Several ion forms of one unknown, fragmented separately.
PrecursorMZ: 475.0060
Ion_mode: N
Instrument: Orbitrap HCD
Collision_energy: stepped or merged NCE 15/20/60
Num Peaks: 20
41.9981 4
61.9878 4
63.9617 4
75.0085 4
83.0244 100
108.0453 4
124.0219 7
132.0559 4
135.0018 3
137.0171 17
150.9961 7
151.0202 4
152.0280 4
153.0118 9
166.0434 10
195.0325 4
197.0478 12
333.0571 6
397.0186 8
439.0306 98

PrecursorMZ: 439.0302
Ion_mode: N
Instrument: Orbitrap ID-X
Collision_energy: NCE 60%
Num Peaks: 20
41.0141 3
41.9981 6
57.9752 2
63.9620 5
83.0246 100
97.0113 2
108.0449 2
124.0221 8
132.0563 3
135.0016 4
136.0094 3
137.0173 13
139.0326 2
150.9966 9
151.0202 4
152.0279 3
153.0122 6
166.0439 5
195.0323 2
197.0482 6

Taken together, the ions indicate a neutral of 440.0366 from 475.0060 as [M+Cl]-; 440.0375 from 439.0302 as [M-H]-.
1. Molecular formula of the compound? C17H17ClN4O4S2
2. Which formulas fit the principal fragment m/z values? from the [M+Cl]- precursor, 197.0478 C9H10ClN2O-; 195.0325 C9H8ClN2O-; 83.0244 C3H3N2O-; 63.9617 O2S-; 41.9981 CNO-
3. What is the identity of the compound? N-[(2-CHLOROPHENYL)METHYL]-2-[2-METHYL-5-(5-METHYL-1,2,4-OXADIAZOL-3-YL)THIOPHENE-3-SULFONAMIDO]ACETAMIDE
4. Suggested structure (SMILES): Cc1nc(-c2cc(S(=O)(=O)NCC(=O)NCc3ccccc3Cl)c(C)s2)no1
